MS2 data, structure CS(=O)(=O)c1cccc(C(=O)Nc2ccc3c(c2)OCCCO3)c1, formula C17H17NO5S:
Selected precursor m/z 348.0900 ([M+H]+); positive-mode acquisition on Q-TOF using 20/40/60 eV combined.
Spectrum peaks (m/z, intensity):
65.0386 = 2
77.0388 = 6
78.0466 = 4
79.0543 = 4
91.0542 = 4
105.0335 = 4
106.0411 = 4
107.0494 = 6
109.0111 = 5
109.0285 = 5
155.0167 = 18
183.0119 = 95
185.0087 = 6
262.0535 = 6
320.0588 = 4
348.0908 = 100
CCS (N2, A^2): 188.5
